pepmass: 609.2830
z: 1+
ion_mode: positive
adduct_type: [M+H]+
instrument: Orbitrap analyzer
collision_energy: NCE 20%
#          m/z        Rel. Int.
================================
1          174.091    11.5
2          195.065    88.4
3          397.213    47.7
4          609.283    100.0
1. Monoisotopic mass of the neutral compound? 608.2734
2. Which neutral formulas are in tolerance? C24H42F6N6OS2 (-1.4 ppm), C31H48ClF3O2S2 (+3.4 ppm), C29H45ClN6O2S2 (+3.8 ppm), C33H40N2O9 (+3.9 ppm); 275 CHNOPSFCl formulas within 5 ppm
3. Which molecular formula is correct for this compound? C33H40N2O9
4. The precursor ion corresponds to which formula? C33H41N2O9+
5. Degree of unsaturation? 15
6. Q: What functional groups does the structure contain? ester, methoxy, tertiary amine, benzene ring, indole, piperidine
7. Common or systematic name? reserpine
8. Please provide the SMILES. COC(=O)C1C2CC3c4[nH]c5cc(OC)ccc5c4CCN3CC2CC(OC(=O)c2cc(OC)c(OC)c(OC)c2)C1OC
9. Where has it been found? Rauvolfia serpentina, Rauvolfia verticillata, Alstonia constricta and others
